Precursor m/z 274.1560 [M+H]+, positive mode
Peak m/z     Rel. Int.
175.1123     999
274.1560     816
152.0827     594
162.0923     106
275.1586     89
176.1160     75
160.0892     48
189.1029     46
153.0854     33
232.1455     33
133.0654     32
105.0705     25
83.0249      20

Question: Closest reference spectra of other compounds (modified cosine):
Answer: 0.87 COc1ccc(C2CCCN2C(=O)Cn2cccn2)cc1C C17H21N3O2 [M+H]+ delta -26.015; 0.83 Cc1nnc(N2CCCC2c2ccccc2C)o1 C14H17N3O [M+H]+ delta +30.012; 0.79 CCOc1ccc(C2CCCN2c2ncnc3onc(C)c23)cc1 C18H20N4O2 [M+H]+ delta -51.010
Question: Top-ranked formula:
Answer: C15H19N3O2
Question: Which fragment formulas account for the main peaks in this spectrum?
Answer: 175.1123 C12H15O+, 162.0923 C10H12NO+, 152.0827 C7H10N3O+
Question: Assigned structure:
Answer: COc1ccc(C2CCCN2c2nnc(C)o2)cc1C
Question: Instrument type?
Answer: Bruker timsTOF Pro 2
Question: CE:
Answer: 20 eV
Question: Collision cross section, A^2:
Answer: 163.7
